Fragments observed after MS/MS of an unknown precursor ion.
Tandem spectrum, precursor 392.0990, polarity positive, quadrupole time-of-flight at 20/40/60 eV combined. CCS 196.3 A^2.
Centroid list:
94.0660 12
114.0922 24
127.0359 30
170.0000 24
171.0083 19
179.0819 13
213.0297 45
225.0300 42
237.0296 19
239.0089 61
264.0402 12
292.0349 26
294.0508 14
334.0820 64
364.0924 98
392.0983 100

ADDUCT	[M+H]+
NEUTRAL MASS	391.0915
PRECURSOR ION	C17H16F2N5O2S+
FORMULA	C17H15F2N5O2S
RDBE	12
GROUPS	amide; benzene ring; thiazole; aryl fluoride
SMILES	CC1(Cn2cc(C(=O)Nc3nc(-c4ccc(F)c(F)c4)cs3)nn2)COC1
NAME	N-[4-(3,4-difluorophenyl)-1,3-thiazol-2-yl]-1-[(3-methyloxetan-3-yl)methyl]-1H-1,2,3-triazole-4-carboxamide
